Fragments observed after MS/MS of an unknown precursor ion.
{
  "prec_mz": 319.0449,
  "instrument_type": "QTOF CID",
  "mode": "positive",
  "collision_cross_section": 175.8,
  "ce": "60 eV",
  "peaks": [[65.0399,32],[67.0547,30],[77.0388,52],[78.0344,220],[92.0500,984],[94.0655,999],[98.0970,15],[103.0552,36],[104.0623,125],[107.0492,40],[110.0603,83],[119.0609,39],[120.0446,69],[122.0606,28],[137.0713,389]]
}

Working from [M+H]+: M = 319.0449 - 1.0073 = 318.0376 Da.
Elemental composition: C15H15BrN2O, +2.7 ppm, RDBE 9.
Product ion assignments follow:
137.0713 C7H9N2O+, loss of C8H7Br
120.0446 C7H6NO+, loss of C8H10BrN
119.0609 C7H7N2+, loss of C8H9BrO
104.0623 C8H8+, loss of C7H8BrN2O
103.0552 C8H7+, loss of C7H9BrN2O
94.0655 C6H8N+, loss of C9H8BrNO
92.0500 C6H6N+, loss of C9H10BrNO
78.0344 C5H4N+, loss of C10H12BrNO
77.0388 C6H5+, loss of C9H11BrN2O; phenyl
These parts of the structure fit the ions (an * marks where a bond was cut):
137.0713 *NC(=O)c1ccc(C)nc1
120.0446 *C(=O)c1ccc(C)nc1
104.0623 *c1cccc(C(*)C)c1
103.0552 *c1cccc(C(*)C)c1
These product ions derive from c1(C(=O)NC(C)c2cccc(Br)c2)ccc(C)nc1, molecular formula C15H15BrN2O.
